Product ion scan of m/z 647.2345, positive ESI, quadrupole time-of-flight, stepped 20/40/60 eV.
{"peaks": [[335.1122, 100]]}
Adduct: [2M+Na]+
Neutral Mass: 312.1222
Formula: C16H16N4O3
Precursor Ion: C32H32N8NaO6+
Fragments: 335.1122 C16H16N4NaO3+
